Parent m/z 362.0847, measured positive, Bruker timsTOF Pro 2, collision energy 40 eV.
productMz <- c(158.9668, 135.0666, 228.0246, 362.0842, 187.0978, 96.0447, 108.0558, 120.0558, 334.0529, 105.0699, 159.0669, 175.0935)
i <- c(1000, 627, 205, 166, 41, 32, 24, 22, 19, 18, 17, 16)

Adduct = [M+H]+
Formula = C16H16ClN5OS
Smiles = Cc1csc(C(=O)N2CCC(Nc3ccc4nccn4n3)C2)c1Cl
